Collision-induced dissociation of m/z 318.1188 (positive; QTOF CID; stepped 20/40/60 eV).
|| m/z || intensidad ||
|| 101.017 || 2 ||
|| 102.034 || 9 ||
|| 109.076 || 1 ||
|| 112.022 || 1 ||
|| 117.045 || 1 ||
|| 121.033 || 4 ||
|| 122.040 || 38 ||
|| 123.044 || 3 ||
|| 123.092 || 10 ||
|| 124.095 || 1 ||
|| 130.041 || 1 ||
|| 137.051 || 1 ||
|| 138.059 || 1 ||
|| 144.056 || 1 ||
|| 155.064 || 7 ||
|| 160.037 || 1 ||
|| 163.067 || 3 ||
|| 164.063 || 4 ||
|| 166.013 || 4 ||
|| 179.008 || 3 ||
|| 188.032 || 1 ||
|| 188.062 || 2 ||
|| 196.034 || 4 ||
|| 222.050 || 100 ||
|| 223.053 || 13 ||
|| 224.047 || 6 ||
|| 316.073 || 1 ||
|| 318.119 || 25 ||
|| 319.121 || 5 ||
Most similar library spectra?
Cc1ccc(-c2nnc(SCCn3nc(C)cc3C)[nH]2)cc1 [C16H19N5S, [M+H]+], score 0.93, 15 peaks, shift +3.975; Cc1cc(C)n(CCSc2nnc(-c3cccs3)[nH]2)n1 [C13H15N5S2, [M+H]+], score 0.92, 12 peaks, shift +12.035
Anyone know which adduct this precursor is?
[M+H]+
Based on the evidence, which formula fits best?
C15H16FN5S
What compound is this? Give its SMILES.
Cc1cc(C)n(CCSc2nnc(-c3ccccc3F)[nH]2)n1
Proposed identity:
3-{[2-(3,5-dimethyl-1H-pyrazol-1-yl)ethyl]sulfanyl}-5-(2-fluorophenyl)-4H-1,2,4-triazole
